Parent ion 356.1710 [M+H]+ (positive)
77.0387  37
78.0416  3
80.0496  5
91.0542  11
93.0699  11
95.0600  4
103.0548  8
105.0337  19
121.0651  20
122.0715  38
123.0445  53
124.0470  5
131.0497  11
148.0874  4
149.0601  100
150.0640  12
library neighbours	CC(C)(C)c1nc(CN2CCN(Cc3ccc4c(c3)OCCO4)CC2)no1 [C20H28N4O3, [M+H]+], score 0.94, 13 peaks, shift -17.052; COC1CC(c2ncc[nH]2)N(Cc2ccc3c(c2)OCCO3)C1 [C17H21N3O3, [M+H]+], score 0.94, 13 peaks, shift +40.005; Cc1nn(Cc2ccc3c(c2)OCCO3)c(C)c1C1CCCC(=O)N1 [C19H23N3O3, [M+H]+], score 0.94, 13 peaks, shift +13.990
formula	C18H21N5O3
precursor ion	C18H22N5O3+
diagnostic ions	91.0542 = benzyl/tropylium; 77.0387 = phenyl
groups	urea; benzene ring; piperazine; pyrimidine
smiles	O=C(NCc1ccc2c(c1)OCCO2)N1CCN(c2ncccn2)CC1
instrument	Bruker timsTOF Pro 2
collision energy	60 eV
ccs	172.3
